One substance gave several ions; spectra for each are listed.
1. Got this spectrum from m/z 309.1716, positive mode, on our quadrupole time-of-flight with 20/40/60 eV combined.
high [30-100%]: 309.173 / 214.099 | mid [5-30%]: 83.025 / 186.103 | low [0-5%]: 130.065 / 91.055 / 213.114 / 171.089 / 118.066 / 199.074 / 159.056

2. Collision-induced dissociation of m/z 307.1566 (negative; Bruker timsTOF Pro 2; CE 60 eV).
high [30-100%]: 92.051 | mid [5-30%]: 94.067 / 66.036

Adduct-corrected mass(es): 308.1643 from 309.1716 as [M+H]+, 308.1639 from 307.1566 as [M-H]-.
FORMULA: C18H20N4O
FRAGMENTS: from the [M+H]+ precursor, 214.099 C12H12N3O+, 199.074 C11H9N3O+, 186.103 C11H12N3+, 91.055 C7H7+, 83.025 C3H3N2O+
SMILES: Cc1ccccc1-c1cc(NC(=O)C2(C#N)CCCC2)n(C)n1
